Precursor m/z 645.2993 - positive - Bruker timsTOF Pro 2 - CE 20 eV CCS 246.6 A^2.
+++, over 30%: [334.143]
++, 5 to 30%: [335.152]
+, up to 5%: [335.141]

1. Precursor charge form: [2M+Na]+
2. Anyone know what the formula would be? C17H18FN5
3. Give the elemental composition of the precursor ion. C34H36F2N10Na+
